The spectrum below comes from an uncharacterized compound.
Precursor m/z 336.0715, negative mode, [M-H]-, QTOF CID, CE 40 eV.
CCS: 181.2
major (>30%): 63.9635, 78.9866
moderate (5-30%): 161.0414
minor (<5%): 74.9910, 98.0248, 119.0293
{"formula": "C16H16FNO4S", "smiles": "CC1(NC(=O)c2ccc(-c3ccc(F)cc3)o2)CCS(=O)(=O)C1", "name": "5-(4-fluorophenyl)-N-(3-methyl-1,1-dioxo-1lambda6-thiolan-3-yl)furan-2-carboxamide"}
